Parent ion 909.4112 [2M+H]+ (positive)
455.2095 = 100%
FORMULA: C27H26N4O3
FRAGMENTS: 455.2095 C27H27N4O3+
SMILES: CCNC(=O)c1cccc(NC(=O)c2cn(Cc3ccccc3)nc2-c2cccc(OC)c2)c1
NAME: 1-benzyl-N-[3-(ethylcarbamoyl)phenyl]-3-(3-methoxyphenyl)-1H-pyrazole-4-carboxamide
INSTRUMENT: Bruker timsTOF Pro 2
COLLISION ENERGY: 20 eV
CCS: 290.2
